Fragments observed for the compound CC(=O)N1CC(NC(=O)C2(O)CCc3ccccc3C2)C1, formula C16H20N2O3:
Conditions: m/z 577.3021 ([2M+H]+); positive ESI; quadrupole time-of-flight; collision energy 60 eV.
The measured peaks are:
# intense
157.065 116.071 271.144 230.118 129.070 141.067 212.108
# moderate
229.134 131.086 101.072 102.055 174.093 143.083 182.097 156.081 289.155 147.080 248.127 247.144 98.060
CCS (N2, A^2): 237.5
